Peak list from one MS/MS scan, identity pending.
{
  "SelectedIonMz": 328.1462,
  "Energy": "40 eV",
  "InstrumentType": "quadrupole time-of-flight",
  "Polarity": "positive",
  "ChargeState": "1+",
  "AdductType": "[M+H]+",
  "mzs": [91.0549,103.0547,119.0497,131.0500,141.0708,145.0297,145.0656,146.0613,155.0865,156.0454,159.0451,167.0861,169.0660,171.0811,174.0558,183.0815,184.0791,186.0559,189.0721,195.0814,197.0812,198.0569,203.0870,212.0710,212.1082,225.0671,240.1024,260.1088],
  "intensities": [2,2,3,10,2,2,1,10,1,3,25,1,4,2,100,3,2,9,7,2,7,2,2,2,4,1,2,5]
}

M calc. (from [M+H]+): 328.1462 - 1.0073 = 327.1389 Da
Taking C18H18FN3O2 from the 42 candidates at 10 ppm (+1.9 ppm error, RDBE 11).
Proposed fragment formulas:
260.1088 C15H15FNO2+, loss of C3H4N2
186.0559 C11H8NO2+, loss of C7H11FN2
174.0558 C10H8NO2+, loss of C8H11FN2
159.0451 C10H7O2+, loss of C8H12FN3
Pretty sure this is O=C(NCC1(CF)CC1)c1oc2ccccc2c1Cn1cccn1 - formula checks out as C18H18FN3O2.
